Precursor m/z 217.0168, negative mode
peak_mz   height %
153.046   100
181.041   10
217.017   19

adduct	[M-H]-
neutral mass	218.0247
candidate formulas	C6H12F2O2S2 (-2.8 ppm), C11H7ClN2O (-2.8 ppm), C8H10O5S (-3.8 ppm); 8 CHNOPSFCl formulas within 5 ppm
formula	C11H7ClN2O
fragments	181.041 C11H5N2O-; 153.046 C10H5N2-
neutral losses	ClH (hydrogen chloride) to 181.041
class	Indoles
smiles	c1[nH]c2ccccc2c1-c1ocnc1Cl
name	Streptochlorin
main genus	Actinoalloteichus
instrument	Orbitrap ID-X
collision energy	stepped or merged NCE 15/20/60
